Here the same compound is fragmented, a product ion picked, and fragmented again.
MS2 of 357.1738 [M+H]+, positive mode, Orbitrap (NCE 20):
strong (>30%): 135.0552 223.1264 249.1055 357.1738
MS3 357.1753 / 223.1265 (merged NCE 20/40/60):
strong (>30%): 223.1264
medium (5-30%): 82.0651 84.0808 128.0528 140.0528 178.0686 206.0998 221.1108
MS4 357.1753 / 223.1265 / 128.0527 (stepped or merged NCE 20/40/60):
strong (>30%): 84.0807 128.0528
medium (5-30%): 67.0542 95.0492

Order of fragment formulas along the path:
C19H25N4OS+, minus C7H6N2O gives C12H19N2S+
Q: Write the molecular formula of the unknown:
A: C19H24N4OS
Q: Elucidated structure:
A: O=C(NCc1ccncc1)N1CCC(c2nc3c(s2)CCCC3)CC1
